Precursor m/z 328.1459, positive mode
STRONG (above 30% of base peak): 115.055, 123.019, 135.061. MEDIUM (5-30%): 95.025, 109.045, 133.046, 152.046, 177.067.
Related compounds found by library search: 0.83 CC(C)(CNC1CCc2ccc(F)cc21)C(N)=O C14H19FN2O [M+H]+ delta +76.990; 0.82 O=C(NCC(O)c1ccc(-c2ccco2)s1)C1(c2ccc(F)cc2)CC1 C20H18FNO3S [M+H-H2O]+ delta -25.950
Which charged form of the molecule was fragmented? [M+H]+
State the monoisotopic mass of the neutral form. 327.1383
Empirical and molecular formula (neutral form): C18H18FN3O2
For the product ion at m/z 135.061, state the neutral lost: C9H11N3O2
Structure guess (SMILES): O=C(c1cnc(OCC2CC2)cn1)N1CCC1c1ccccc1F
Which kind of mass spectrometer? Bruker timsTOF Pro 2
CE: 40 eV
CCS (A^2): 262.6
